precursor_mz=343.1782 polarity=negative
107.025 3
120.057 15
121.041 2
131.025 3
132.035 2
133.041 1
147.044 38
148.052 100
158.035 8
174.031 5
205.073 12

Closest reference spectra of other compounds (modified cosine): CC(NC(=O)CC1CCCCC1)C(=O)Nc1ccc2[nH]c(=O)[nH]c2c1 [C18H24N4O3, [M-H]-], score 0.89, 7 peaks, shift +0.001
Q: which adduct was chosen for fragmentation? [M-H]-
Neutral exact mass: 344.1848
MolecularFormula: C18H24N4O3
Which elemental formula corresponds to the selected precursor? C18H23N4O3-
Structure, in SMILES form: O=C(CCC1CCCCC1)NCC(=O)Nc1ccc2[nH]c(=O)[nH]c2c1
MS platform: Bruker timsTOF Pro 2
CE: 60 eV
CCS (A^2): 195.0
